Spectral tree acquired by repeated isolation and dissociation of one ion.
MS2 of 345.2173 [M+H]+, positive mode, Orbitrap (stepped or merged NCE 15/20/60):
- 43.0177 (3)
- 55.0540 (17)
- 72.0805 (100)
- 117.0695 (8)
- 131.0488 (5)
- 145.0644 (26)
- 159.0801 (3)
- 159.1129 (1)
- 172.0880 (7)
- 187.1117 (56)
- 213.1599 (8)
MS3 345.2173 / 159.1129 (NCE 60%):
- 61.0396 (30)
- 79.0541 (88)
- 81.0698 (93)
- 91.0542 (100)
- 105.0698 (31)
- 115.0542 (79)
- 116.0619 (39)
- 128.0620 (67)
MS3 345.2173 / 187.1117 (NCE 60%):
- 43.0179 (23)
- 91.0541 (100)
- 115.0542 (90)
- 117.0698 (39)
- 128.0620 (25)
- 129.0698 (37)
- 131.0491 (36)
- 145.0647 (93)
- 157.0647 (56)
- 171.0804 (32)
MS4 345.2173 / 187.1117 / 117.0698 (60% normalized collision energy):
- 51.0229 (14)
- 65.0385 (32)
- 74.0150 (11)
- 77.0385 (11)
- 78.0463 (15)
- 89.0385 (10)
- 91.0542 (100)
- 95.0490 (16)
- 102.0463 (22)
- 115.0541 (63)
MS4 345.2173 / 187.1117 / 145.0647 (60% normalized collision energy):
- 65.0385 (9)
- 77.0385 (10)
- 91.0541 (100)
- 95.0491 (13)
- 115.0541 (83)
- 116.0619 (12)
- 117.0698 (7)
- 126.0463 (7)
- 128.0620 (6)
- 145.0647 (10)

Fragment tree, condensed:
C20H29N2O3+, minus C13H14O gives C7H15N2O2+
C20H29N2O3+, minus C7H14N2O2 gives C13H15O+, minus C4H6O gives C9H9+
C20H29N2O3+, minus C7H14N2O2 gives C13H15O+, minus C3H6 gives C10H9O+
formula: C20H28N2O3
smiles: Cc1c(C(NC(=O)NC2CCC(O)CC2)C(C)C)oc2ccccc12
